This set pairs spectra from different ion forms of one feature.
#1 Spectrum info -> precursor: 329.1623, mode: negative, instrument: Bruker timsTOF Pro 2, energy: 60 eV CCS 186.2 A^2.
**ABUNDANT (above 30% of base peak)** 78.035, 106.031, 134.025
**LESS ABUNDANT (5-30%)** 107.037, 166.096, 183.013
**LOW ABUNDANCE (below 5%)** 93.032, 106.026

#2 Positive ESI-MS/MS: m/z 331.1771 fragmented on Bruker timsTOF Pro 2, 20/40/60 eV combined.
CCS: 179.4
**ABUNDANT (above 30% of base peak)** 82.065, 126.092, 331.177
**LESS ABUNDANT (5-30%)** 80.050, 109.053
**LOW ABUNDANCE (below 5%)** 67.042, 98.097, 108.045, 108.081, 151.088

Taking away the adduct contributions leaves 330.1696 from 329.1623 as [M-H]-, 330.1698 from 331.1771 as [M+H]+.
Which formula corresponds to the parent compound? C17H22N4O3. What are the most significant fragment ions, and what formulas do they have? from the [M+H]+ precursor, 126.092 C7H12NO+; 82.065 C5H8N+; 80.050 C5H6N+; 67.042 C4H5N+. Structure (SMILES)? Cc1noc(COc2ccc(NC(=O)CCC3CCNC3)cc2)n1.
